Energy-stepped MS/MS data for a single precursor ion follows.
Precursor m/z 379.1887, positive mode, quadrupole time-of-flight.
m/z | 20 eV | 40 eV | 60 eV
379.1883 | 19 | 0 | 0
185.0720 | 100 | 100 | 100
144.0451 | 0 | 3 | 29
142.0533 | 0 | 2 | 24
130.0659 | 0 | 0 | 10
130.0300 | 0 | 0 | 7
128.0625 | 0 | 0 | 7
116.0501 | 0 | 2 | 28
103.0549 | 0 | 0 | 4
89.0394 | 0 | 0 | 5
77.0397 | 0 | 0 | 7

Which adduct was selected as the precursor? [M+H]+
Can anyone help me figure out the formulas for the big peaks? 185.0720 C11H9N2O+; 142.0533 C9H6N2+
Molecular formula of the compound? C20H22N6O2
Candidate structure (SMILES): COc1ccnc(N2CCN(C(=O)c3cn(C)nc3-c3ccccc3)CC2)n1
Name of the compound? 4-methoxy-2-[4-(1-methyl-3-phenyl-1H-pyrazole-4-carbonyl)piperazin-1-yl]pyrimidine
